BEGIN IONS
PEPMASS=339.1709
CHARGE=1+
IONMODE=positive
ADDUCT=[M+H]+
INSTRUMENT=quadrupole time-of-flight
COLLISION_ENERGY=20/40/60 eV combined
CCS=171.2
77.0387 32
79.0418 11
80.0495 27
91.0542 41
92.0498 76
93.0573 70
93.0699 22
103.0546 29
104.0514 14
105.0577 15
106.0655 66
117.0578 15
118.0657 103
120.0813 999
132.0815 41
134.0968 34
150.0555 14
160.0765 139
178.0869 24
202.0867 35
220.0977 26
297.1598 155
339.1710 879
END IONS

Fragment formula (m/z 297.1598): C18H21N2O2+
What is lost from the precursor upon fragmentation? C2H2O (ketene) to 297.1598
Which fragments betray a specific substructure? 91.0542 = benzyl/tropylium, 77.0387 = phenyl
Which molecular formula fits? C20H22N2O3
functional_groups: ester; amide; benzene ring; pyridine
Best-matching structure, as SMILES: CC(=O)N1CCCc2cc(C(=O)OCCCc3ccncc3)ccc21
Known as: 3-(pyridin-4-yl)propyl 1-acetyl-1,2,3,4-tetrahydroquinoline-6-carboxylate
